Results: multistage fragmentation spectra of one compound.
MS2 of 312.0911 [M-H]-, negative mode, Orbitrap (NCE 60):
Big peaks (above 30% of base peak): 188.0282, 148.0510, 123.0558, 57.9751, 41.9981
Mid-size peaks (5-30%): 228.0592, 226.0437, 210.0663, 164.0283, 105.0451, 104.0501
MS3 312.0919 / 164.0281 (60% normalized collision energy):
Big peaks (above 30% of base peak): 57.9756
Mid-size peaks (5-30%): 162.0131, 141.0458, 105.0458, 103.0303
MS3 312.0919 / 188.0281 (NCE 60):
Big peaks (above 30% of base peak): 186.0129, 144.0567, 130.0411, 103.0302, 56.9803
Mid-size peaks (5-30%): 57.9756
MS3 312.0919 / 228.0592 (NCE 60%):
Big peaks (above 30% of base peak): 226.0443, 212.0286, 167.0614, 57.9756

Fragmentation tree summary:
C15H14N5OS-, minus C8H8N2O gives C7H6N3S-
C15H14N5OS-, minus C6H8N2O gives C9H6N3S-
1. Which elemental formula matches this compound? C15H15N5OS
2. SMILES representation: Cc1nc2c(c(=O)[nH]1)CN(c1ncnc3sc(C)c(C)c13)C2
3. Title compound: 6-{5,6-dimethylthieno[2,3-d]pyrimidin-4-yl}-2-methyl-5H,6H,7H-pyrrolo[3,4-d]pyrimidin-4-ol
